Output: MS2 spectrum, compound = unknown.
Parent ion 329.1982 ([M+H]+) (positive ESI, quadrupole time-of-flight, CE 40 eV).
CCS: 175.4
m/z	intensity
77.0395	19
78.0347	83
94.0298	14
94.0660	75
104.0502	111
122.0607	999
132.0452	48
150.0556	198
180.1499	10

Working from [M+H]+: M = 329.1982 - 1.0073 = 328.1909 Da.
Elemental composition C18H24N4O2 (+3.0 ppm, RDBE 9), picked from 28 formulas within 10 ppm.
Consistent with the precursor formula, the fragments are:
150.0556 C8H8NO2+, loss of C10H17N3
132.0452 C8H6NO+, loss of C10H19N3O
122.0607 C7H8NO+, loss of C11H17N3O
104.0502 C7H6N+, loss of C11H19N3O2
94.0660 C6H8N+, loss of C12H17N3O2
78.0347 C5H4N+, loss of C13H21N3O2
Product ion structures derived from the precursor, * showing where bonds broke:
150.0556 *C(=O)c1ncccc1OCC
122.0607 *c1ncccc1OCC
78.0347 *c1cccnc1*
Matched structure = 3-ethoxy-2-[4-(1-ethyl-1H-pyrazol-4-yl)piperidine-1-carbonyl]pyridine, C18H24N4O2, CCOc1cccnc1C(=O)N1CCC(c2cnn(CC)c2)CC1
